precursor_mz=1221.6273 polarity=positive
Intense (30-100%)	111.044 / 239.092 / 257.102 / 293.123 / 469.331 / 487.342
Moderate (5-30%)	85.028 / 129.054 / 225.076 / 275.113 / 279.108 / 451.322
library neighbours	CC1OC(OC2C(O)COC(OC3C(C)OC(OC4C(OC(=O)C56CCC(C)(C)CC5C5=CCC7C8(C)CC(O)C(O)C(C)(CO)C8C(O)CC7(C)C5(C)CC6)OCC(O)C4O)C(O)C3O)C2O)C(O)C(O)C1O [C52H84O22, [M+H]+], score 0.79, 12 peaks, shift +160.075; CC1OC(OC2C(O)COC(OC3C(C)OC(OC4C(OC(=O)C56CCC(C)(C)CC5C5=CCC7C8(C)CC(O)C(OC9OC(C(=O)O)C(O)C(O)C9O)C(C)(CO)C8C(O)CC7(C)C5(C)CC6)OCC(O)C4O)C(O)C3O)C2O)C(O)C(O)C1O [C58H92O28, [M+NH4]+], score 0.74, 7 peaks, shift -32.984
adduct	[M+H]+
formula	C59H96O26
precursor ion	C59H97O26+
fragments	293.123 C12H21O8+, 257.102 C12H17O6+, 239.092 C12H15O5+, 129.054 C6H9O3+, 111.044 C6H7O2+
class	Lipids and lipid-like molecules > Prenol lipids > Terpene glycosides
smiles	CC1OC(OC2C(O)COC(OC3C(C)OC(OC4C(OC(=O)C56CCC(C)(C)CC5C5=CCC7C8(C)CC(O)C(OC9OC(C)C(O)C(O)C9O)C(C)(CO)C8CCC7(C)C5(C)CC6O)OC(C)C(O)C4O)C(O)C3O)C2O)C(O)C(O)C1O
instrument	Orbitrap ID-X
collision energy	NCE 20%
